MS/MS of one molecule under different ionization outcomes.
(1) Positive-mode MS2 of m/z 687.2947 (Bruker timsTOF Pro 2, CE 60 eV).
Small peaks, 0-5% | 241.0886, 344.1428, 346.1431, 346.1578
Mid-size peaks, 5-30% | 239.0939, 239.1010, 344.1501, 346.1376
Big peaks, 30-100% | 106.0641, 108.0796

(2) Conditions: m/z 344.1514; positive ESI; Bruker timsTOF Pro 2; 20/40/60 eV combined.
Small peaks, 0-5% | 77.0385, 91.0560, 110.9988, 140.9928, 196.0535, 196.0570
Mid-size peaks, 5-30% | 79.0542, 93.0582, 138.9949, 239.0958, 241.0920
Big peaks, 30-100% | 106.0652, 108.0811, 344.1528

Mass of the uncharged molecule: 343.1437 from 687.2947 as [2M+H]+, 343.1441 from 344.1514 as [M+H]+.
1. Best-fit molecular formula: C19H22ClN3O
2. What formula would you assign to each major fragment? from the [2M+H]+ precursor, 239.0939 C12H16ClN2O+, 108.0796 C7H10N+, 106.0641 C7H8N+
3. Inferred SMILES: Cc1ncccc1CN1CCCN(C(=O)c2ccccc2Cl)CC1
